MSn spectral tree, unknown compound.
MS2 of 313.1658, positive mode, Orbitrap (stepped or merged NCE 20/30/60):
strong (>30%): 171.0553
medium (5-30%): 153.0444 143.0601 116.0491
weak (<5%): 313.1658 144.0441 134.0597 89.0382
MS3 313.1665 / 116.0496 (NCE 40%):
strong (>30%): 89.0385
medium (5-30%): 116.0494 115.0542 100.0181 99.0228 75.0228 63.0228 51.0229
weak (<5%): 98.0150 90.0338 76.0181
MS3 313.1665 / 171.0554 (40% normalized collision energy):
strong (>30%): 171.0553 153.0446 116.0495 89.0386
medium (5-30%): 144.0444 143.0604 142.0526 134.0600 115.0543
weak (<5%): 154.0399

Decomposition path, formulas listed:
C17H21N4O2+, minus C9H15N3O2 gives C8H6N+
C17H21N4O2+, minus C7H14N2O gives C10H7N2O+
Question: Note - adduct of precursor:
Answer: [M+H]+
Question: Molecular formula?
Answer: C17H20N4O2
Question: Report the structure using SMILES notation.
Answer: CC(=O)N1CCC(NC(=O)c2ccccc2-c2cn[nH]c2)CC1
